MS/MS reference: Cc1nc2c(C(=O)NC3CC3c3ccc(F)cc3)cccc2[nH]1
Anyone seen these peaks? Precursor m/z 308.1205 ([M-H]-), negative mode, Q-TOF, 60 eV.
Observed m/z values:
<m_z>130.054 131.062 115.030 156.057 155.049</m_z>
<int>100 59 28 14 4</int>
<assignment>"" "" "C7H3N2-" "" ""</assignment>
